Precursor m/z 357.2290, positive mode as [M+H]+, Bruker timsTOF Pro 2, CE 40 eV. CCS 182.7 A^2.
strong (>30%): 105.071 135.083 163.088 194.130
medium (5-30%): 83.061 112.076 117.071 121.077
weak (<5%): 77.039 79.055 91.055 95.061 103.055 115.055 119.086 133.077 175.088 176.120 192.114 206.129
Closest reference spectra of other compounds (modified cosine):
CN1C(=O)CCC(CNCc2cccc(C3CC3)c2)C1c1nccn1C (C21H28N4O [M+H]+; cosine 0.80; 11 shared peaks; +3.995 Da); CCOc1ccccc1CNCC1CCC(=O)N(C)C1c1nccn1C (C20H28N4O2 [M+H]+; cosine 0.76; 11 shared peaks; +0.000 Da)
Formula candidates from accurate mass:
C13H28N10S (-0.5 ppm), C15H31F3N4S (-1.2 ppm), C20H28N4O2 (+1.4 ppm), C10H29FN10OS (-3.7 ppm), C16H34ClFN2O3 (-6.9 ppm); 36 CHNOPSFCl formulas within 10 ppm
Molecular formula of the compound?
C20H28N4O2
Exercise: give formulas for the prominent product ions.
194.130 C10H16N3O+; 163.088 C9H11N2O+; 135.083 C9H11O+; 117.071 C9H9+; 105.071 C8H9+
Detected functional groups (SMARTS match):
lactam, alcohol, secondary amine, benzene ring, imidazole
Molecular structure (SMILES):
CC(NCC1CCC(=O)N(C)C1c1nccn1C)c1cccc(CO)c1
